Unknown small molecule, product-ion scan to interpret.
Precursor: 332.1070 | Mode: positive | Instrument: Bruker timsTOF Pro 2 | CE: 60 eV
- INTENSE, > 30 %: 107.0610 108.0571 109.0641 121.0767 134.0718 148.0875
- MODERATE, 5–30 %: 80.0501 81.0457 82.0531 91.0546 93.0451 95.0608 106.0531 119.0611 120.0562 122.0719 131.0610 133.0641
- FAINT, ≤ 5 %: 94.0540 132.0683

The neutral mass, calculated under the [M+H]+ assumption, is 332.1070 - 1.0073 = 331.0997 Da.
Accurate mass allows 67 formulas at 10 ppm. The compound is C16H17N3O3S (+2.0 ppm, 10 rings plus double bonds).
Peak-by-peak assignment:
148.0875 C8H10N3+, loss of C8H8O3S
134.0718 C7H8N3+, loss of C9H10O3S
122.0719 C6H8N3+, loss of C10H10O3S
121.0767 C7H9N2+, loss of C9H9NO3S
119.0611 C7H7N2+, loss of C9H11NO3S
108.0571 C5H6N3+, loss of C11H12O3S
107.0610 C6H7N2+, loss of C10H11NO3S
95.0608 C5H7N2+, loss of C11H11NO3S
81.0457 C4H5N2+, loss of C12H13NO3S
Identified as N-[2-(cyclopropylmethyl)pyrimidin-5-yl]-1,3-dihydro-2-benzofuran-5-sulfonamide (C16H17N3O3S); SMILES: O=S(=O)(Nc1cnc(CC2CC2)nc1)c1ccc2c(c1)COC2
